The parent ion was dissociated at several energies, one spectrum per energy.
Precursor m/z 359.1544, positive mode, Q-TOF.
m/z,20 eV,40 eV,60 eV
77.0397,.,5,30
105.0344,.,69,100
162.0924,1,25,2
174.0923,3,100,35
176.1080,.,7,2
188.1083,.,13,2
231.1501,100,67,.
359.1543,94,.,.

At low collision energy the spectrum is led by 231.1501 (C14H19N2O+); at high energy, 105.0344 (C7H5O+) takes over.
How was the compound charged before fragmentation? [M+H]+. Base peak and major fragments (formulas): 231.1501 C14H19N2O+, 188.1083 C12H14NO+, 174.0923 C11H12NO+, 162.0924 C10H12NO+, 105.0344 C7H5O+, 77.0397 C6H5+. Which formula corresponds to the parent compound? C18H22N4O2S. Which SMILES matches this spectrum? CC(C(=O)Nc1nccs1)N1CCCN(C(=O)c2ccccc2)CC1.
